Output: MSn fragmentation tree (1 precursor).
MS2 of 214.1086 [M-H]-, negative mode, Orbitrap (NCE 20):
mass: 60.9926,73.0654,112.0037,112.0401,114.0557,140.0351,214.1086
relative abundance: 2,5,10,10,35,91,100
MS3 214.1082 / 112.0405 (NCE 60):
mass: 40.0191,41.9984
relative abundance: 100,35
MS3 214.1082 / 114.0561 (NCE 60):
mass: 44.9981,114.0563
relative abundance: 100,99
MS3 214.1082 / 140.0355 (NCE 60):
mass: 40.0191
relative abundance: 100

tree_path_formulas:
C10H16NO4-, minus C5H10O2 gives C5H6NO2-
C10H16NO4-, minus C5H8O2 gives C5H8NO2-
C10H16NO4-, minus C4H10O gives C6H6NO3-
Question: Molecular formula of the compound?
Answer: C10H17NO4
Question: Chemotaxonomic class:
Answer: Organic acids and derivatives > Carboxylic acids and derivatives > Amino acids, peptides, and analogues
Question: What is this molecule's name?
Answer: N-Boc-D-proline
Question: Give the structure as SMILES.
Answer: CC(C)(C)OC(=O)N1CCCC1C(=O)O
